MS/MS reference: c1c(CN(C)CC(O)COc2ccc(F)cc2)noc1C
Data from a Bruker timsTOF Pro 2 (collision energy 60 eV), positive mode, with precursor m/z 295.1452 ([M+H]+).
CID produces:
moz = { 125.0402, 123.0618, 121.0760, 112.0323, 103.0546, 100.0759, 97.0451, 96.0446, 95.0295, 94.0656, 83.0294, 82.0658, 80.0505, 77.0387, 75.0229, 74.0153 };
h = { 12, 5, 5, 28, 22, 5, 28, 11, 100, 5, 12, 12, 4, 27, 15, 8 };
Ion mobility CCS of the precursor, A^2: 167.9
